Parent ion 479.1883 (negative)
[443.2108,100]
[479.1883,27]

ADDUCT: [M+Cl]-
CANDIDATE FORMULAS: C21H34FN2O5P (-0.1 ppm), C23H32N4O3S (-1.4 ppm), C14H31F2N8O4P (+3.4 ppm), C15H30F6N4O4 (+4.0 ppm), C13H27F3N10O4 (+4.5 ppm); 66 CHNOPSFCl formulas within 5 ppm
FORMULA: C23H32N4O3S
FRAGMENTS: 443.2108 C23H31N4O3S-
SMILES: CC(C)(C)C(N)C(=O)N1CC(O)CC1C(=O)NC(C)c1ccc(-c2scnc2C)cc1
NAME: E3 ligase Ligand 1A
INSTRUMENT: Orbitrap ID-X
COLLISION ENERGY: 20% (normalized)
